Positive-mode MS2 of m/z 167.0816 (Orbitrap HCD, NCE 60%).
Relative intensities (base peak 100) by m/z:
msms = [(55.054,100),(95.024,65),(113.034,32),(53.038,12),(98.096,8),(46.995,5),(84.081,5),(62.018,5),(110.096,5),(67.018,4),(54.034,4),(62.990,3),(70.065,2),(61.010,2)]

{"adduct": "[M+H]+", "formula": "C8H10N2O2", "smiles": "O=C(O)c1ccnn1CC1CC1"}
